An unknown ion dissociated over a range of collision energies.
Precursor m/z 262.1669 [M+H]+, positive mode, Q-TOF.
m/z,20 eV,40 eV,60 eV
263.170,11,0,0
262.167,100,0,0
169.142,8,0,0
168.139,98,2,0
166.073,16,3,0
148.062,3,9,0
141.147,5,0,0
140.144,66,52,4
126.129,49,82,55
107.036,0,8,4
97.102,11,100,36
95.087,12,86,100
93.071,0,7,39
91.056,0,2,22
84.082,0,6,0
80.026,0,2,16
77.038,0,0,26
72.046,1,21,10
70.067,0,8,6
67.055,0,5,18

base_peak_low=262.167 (C13H20N5O+); base_peak_high=95.087 (C7H11+)
Question: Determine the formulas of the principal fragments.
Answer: 168.139 C10H18NO+; 166.073 C6H8N5O+; 140.144 C9H18N+; 126.129 C8H16N+; 97.102 C7H13+; 95.087 C7H11+; 93.071 C7H9+; 91.056 C7H7+
Question: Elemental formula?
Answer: C13H19N5O
Question: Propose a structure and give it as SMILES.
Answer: CC1CCC(N(C)C(=O)Cn2cnc(C#N)n2)CC1
